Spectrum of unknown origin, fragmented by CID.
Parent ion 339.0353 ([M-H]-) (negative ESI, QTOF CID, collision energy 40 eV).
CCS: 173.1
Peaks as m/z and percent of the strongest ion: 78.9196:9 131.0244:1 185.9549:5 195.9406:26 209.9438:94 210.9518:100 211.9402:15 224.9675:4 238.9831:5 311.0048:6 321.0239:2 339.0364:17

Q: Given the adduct [M-H]-, what is the neutral mass? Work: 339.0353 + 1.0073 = 340.0426 Da.
The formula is C14H17BrN2O3 (+0.9 ppm, RDBE 7).
Product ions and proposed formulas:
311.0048 C12H12BrN2O3-, loss of ethylene (C2H4)
238.9831 C9H8BrN2O-, loss of C5H8O2
224.9675 C8H6BrN2O-, loss of C6H10O2
210.9518 C7H4BrN2O-, loss of C7H12O2
209.9438 C7H3BrN2O-, loss of C7H13O2
195.9406 C7H3BrNO-, loss of C7H13NO2
78.9196 Br-, loss of C14H16N2O3; bromide
Compound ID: 3-{2-[(5-bromo-1,3-benzoxazol-2-yl)amino]ethyl}oxan-3-ol; molecular formula C14H17BrN2O3; SMILES O1CCCC(O)(CCNc2nc3cc(Br)ccc3o2)C1
